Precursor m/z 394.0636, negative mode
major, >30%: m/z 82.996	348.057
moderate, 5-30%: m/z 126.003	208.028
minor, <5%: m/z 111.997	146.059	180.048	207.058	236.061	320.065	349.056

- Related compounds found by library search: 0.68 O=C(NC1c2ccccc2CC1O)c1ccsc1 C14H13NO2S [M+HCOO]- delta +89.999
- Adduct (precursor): [M+HCOO]-
- What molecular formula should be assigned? C16H16ClN3O2S
- Label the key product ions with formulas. 348.057 C16H15ClN3O2S-, 236.061 C11H11ClN3O-, 208.028 C9H7ClN3O-, 126.003 C5H4NOS-, 82.996 C4H3S-
- Can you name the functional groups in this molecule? amide; pyridine; piperidine; thiophene; aryl chloride
- Write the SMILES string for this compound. C(=O)(NC1CCN(C(=O)c2ccncc2Cl)CC1)c1ccsc1
- MS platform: Bruker timsTOF Pro 2
- CE: 40 eV
- CCS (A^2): 190.1
